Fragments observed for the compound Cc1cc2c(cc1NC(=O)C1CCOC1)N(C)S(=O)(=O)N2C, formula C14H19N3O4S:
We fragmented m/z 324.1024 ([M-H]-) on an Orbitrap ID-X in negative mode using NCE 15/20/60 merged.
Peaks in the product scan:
- s [above 30% of base peak]: 260.1403
- m [5-30%]: 244.1079	162.1026	214.0975	85.0288
- w [below 5%]: 324.1029	67.0182	146.0715	196.0869	57.0339
